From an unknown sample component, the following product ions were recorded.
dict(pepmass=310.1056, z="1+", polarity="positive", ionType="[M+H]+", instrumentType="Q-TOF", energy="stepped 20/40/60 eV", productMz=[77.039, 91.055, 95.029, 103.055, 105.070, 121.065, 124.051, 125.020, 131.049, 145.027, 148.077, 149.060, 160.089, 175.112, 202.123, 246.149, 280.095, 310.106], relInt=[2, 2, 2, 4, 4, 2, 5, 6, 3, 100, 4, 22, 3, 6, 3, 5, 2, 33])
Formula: C16H14F3NO2
Groups: amide, alcohol, benzene ring, aryl fluoride
Smiles: Cc1ccc(C(=O)NCc2c(F)cc(F)cc2F)cc1CO
